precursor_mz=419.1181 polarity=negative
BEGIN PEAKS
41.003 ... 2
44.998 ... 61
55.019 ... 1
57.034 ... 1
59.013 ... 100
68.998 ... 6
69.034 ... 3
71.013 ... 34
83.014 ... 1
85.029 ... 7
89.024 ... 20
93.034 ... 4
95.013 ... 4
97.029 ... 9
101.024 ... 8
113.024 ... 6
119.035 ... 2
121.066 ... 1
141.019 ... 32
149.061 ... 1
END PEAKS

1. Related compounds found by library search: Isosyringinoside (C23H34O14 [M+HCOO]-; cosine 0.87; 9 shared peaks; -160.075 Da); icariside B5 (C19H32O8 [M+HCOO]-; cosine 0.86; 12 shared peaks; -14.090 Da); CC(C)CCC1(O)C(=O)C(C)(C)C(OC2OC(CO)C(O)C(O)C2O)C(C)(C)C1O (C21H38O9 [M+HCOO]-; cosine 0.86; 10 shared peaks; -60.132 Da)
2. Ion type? [M+HCOO]-
3. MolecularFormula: C16H22O10
4. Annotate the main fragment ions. 71.013 C3H3O2-; 59.013 C2H3O2-; 44.998 CHO2-
5. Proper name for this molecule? Swertiamarin
6. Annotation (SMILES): C=CC1C(OC2OC(CO)C(O)C(O)C2O)OC=C2C(=O)OCCC21O
7. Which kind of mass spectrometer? Orbitrap ID-X
8. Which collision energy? 60% (normalized)
